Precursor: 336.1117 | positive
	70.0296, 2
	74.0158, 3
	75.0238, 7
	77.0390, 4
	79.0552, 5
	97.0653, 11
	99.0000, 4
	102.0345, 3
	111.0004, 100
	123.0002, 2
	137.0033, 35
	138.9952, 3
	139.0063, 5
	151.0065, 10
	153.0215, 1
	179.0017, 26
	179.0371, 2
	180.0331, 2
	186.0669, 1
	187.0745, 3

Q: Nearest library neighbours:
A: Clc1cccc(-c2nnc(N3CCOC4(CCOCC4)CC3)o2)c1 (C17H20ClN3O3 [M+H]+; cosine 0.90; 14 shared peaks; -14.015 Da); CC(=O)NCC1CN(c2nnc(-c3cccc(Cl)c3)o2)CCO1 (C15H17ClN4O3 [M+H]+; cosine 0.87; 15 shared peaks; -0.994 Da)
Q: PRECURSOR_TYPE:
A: [M+H]+
Q: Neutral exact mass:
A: 335.1037
Q: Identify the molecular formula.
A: C16H18ClN3O3
Q: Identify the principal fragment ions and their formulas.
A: 179.0017 C8H4ClN2O+; 111.0004 C6H4Cl+; 97.0653 C6H9O+
Q: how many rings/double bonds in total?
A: 9
Q: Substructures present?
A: benzene ring; morpholine; aryl chloride
Q: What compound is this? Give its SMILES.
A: Clc1cccc(-c2nnc(N3CCOC4(CCCOC4)C3)o2)c1
Q: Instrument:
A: Bruker timsTOF Pro 2
Q: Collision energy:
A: 60 eV
Q: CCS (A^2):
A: 177.8
